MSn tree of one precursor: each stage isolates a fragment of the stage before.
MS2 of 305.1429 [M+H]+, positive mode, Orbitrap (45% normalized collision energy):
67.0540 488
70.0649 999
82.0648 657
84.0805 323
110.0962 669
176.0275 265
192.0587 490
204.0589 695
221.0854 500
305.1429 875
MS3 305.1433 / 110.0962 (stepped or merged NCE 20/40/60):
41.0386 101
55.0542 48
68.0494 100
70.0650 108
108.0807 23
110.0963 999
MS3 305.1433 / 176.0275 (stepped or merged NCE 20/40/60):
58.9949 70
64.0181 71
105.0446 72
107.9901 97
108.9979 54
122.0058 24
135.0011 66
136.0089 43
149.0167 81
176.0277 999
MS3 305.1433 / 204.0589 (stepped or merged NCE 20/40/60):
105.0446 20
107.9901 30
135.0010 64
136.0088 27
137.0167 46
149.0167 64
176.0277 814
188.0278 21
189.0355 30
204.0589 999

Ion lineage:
C15H21N4OS+, minus C8H9N3OS gives C7H12N+
C15H21N4OS+, minus C7H15NO gives C8H6N3S+
C15H21N4OS+, minus C5H11NO gives C10H10N3S+
{"formula": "C15H20N4OS", "smiles": "c1cc2sc(NC3CCN(C4CCOCC4)C3)nc2cn1", "name": "1-(oxan-4-yl)-N-{[1,3]thiazolo[4,5-c]pyridin-2-yl}pyrrolidin-3-amine"}
